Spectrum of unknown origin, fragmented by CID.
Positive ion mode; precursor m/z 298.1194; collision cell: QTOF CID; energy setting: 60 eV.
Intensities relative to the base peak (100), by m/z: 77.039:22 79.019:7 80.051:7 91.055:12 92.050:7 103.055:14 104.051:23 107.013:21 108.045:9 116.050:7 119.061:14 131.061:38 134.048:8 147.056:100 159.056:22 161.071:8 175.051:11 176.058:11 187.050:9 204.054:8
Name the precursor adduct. [M+H]+
Which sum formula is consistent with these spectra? C16H15N3O3
What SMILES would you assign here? N#CCCn1nc(-c2ccc3c(c2)OCCCO3)ccc1=O
